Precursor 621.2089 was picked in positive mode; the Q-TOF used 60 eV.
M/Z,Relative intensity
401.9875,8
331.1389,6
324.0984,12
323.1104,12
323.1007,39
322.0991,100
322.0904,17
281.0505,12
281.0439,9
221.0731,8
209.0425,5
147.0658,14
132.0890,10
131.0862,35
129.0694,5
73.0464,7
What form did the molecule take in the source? [2M+Na]+
Which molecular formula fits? C16H17N3OS
Main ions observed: 322.0991 C16H17N3NaOS+, 131.0862 C10H11+, 129.0694 C10H9+
What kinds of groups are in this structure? amide; benzene ring
What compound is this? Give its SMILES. O=C(c1cnsn1)N(C1CC1)C1CCCc2ccccc21
